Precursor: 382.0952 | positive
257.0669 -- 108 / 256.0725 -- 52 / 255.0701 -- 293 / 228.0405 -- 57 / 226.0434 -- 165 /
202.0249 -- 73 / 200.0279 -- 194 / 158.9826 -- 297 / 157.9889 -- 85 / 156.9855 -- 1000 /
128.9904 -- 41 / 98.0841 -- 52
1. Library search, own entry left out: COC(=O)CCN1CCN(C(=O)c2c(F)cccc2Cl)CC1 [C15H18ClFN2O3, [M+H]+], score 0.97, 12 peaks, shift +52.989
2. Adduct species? [M+H]+
3. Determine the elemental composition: C15H16ClF4N3O2
4. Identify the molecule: 2-[4-(5-chloro-2-fluorobenzoyl)piperazin-1-yl]-N-(2,2,2-trifluoroethyl)acetamide
5. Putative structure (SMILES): O=C(CN1CCN(C(=O)c2cc(Cl)ccc2F)CC1)NCC(F)(F)F
6. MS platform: Bruker timsTOF Pro 2
7. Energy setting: 40 eV
8. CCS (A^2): 190.5
